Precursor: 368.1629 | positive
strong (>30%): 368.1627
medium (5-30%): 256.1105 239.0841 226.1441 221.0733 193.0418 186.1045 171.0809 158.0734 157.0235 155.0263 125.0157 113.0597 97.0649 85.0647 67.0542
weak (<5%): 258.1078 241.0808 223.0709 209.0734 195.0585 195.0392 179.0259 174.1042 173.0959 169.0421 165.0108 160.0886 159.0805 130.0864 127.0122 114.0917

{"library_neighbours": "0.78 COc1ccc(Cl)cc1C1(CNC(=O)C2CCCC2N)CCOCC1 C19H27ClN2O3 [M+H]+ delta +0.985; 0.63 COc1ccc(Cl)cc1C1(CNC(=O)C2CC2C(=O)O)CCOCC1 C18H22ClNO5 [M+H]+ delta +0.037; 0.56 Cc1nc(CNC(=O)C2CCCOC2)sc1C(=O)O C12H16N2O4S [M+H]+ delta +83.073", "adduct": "[M+H]+", "formula": "C19H26ClNO4", "fragments": "256.1105 C13H19ClNO2+, 239.0841 C13H16ClO2+, 226.1441 C12H20NO3+, 221.0733 C13H14ClO+, 155.0263 C8H8ClO+, 125.0157 C7H6Cl+, 85.0647 C5H9O+, 67.0542 C5H7+", "diagnostic_ions": "125.0157 = chlorobenzyl", "groups": "amide; methoxy; benzene ring; aryl chloride", "smiles": "COc1ccc(Cl)cc1C1(CNC(=O)C2CCOCC2)CCOCC1", "instrument": "Bruker timsTOF Pro 2", "collision_energy": "stepped 20/40/60 eV", "ccs": "185.7"}
